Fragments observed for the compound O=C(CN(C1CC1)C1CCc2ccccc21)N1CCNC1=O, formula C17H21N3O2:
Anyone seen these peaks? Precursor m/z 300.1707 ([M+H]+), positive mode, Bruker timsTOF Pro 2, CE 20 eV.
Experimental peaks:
strong (>30%): 117.070 [C9H9+] 184.109 [C8H14N3O2+]
medium (5-30%): 98.060 [C5H8NO+] 127.051 [C5H7N2O2+]
weak (<5%): 70.065 [C4H8N+] 87.055 [C3H7N2O+] 127.087 [C6H11N2O+] 166.098 [C8H12N3O+]
Ion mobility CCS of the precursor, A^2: 165.8
